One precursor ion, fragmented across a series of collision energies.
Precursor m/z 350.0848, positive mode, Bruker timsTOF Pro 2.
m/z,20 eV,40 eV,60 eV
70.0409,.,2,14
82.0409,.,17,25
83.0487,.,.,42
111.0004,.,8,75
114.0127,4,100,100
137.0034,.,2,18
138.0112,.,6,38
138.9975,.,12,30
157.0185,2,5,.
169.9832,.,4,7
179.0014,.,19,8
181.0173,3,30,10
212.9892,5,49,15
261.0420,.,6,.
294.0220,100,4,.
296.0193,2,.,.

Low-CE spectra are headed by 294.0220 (C11H9ClN5OS+); high-CE spectra are headed by 114.0127 (C3H4N3S+).
Adduct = [M+H]+
Fragments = 294.0220 C11H9ClN5OS+, 212.9892 C8H6ClN2OS+, 179.0014 C8H4ClN2O+, 114.0127 C3H4N3S+, 82.0409 C3H4N3+, 70.0409 C2H4N3+
Formula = C15H16ClN5OS
Name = 2-{[(1-tert-butyl-1H-1,2,4-triazol-5-yl)methyl]sulfanyl}-5-(3-chlorophenyl)-1,3,4-oxadiazole
Smiles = CC(C)(C)n1ncnc1CSc1nnc(-c2cccc(Cl)c2)o1
